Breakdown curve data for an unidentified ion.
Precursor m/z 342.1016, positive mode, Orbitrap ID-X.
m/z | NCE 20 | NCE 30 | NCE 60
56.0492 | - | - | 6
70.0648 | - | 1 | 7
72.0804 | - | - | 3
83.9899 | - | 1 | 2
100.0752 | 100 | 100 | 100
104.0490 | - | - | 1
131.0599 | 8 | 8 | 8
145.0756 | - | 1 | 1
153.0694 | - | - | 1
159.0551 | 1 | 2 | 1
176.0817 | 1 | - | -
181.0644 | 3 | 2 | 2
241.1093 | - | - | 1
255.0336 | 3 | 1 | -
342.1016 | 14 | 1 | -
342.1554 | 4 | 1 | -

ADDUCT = [M+H]+
FRAGMENTS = 100.0752 C5H10NO+
FORMULA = C16H15N5O2S
SMILES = c1ccc2oc(-c3nn4c(CN5CCOCC5)nnc4s3)cc2c1
NAME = 6-(1-benzofuran-2-yl)-3-(morpholin-4-ylmethyl)[1,2,4]triazolo[3,4-b][1,3,4]thiadiazole
